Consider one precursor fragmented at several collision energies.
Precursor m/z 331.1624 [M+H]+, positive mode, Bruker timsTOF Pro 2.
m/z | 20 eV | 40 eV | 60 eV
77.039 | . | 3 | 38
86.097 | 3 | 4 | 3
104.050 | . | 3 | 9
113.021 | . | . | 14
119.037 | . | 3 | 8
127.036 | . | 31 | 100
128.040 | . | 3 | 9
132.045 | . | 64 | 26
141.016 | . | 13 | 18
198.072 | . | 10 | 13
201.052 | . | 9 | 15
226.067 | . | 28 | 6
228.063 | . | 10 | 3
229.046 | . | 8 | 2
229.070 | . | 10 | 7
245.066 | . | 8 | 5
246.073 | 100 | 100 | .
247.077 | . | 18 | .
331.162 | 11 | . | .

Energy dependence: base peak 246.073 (C14H10F2NO+) at low CE -> 127.036 (C7H5F2+) at high CE.
Formula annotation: C19H20F2N2O
Structure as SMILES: c1c(F)cc(F)cc1CNc1ccccc1C(=O)N1CCCCC1
Common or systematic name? N-[(3,5-difluorophenyl)methyl]-2-(piperidine-1-carbonyl)aniline
